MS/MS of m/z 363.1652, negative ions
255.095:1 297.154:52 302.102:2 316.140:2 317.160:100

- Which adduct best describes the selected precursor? [M+HCOO]-
- What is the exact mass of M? 318.1667
- Molecular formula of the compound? C14H21F3N4O
- Can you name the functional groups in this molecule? amide, tertiary amine, piperidine, pyrazole, trifluoromethyl
- Tentative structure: Cn1nccc1CCC(=O)NC1CCCN(CC(F)(F)F)C1
- Instrument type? Bruker timsTOF Pro 2
- Which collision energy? 20 eV
- Collision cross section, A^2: 184.6
